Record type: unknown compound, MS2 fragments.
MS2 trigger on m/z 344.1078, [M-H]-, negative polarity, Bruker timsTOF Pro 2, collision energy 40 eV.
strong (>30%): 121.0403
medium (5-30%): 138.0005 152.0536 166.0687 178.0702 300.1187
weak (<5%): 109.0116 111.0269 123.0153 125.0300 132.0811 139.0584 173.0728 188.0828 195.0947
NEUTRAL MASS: 345.1147
FORMULA: C17H19N3O3S
RDBE: 10
GROUPS: carboxylic acid; amide; pyridine; thiazole
SMILES: O=C(O)c1ccc(C(=O)NCCCc2nc3c(s2)CCCC3)nc1
